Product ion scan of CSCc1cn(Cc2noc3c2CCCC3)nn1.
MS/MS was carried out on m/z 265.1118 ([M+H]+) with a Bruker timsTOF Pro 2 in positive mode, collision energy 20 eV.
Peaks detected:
STRONG: 136.0764, 161.1079, 190.1101, 265.1123
MEDIUM: 79.0543, 81.0702, 91.0545, 93.0703, 108.0813, 148.0763, 149.0840, 189.1030
Ion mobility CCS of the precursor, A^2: 164.4
